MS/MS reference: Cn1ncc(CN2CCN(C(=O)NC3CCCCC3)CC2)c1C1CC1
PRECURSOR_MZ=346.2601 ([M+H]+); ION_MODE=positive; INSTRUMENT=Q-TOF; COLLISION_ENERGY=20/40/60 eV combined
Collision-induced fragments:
(135.0922, 100%) (94.0656, 7%) (119.0609, 6%) (120.0684, 5%) (108.0813, 4%) (93.0579, 3%) (221.1766, 3%) (77.0393, 2%)
(106.0656, 2%)
Ion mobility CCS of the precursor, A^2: 189.9
